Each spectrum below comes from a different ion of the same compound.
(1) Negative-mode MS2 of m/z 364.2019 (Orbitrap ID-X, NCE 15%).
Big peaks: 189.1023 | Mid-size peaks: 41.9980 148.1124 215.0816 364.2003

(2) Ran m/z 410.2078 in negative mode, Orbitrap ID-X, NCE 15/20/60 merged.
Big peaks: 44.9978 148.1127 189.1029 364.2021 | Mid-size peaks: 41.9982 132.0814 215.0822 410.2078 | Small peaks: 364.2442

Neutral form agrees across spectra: 365.2092 from 364.2019 as [M-H]-; 365.2096 from 410.2078 as [M+HCOO]-.
Question: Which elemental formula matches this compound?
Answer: C22H27N3O2
Question: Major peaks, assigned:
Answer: from the [M-H]- precursor, 215.0816 C12H11N2O2-, 189.1023 C11H13N2O-, 148.1124 C10H14N-, 41.9980 CNO-
Question: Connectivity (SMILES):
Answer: CC(C)(C)c1ccc(NC(=O)NCC2CC(=O)N(c3ccccc3)C2)cc1
